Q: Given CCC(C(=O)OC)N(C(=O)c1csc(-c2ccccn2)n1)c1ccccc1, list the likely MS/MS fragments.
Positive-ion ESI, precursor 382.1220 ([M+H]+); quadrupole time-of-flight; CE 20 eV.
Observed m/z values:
large: [189.0125	322.1012	382.1224]
medium: [304.0904	350.0956]
small: [324.0990]
CCS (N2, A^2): 191.0
